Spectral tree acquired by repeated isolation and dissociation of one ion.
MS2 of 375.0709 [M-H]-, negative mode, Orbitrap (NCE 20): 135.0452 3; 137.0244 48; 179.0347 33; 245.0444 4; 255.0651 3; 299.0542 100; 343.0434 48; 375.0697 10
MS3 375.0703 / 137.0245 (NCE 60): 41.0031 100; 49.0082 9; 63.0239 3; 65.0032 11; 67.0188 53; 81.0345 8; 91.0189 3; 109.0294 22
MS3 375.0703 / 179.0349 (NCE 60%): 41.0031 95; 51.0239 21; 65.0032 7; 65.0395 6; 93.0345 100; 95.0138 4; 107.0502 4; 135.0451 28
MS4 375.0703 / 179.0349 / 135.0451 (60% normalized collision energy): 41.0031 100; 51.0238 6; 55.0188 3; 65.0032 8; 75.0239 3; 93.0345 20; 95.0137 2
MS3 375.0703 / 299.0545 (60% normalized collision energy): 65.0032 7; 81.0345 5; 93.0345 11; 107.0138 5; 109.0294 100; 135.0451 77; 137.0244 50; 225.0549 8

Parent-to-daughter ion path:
C18H15O9-, minus C11H10O6 gives C7H5O3-
C18H15O9-, minus C9H8O5 gives C9H7O4-, minus CO2 gives C8H7O2-
C18H15O9-, minus C2H4O3 gives C16H11O6-
Question: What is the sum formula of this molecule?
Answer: C18H16O9
Question: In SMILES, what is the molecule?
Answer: COCc1c(O)c(C(=O)O)c(C)c2c1OC(=O)c1c(C)cc(O)c(O)c1O2
Question: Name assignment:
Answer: 3,9,10-Trihydroxy-4-(methoxymethyl)-1,7-dimethyl-6-oxobenzo)b()1,4(benzodioxepine-2-carboxylic acid
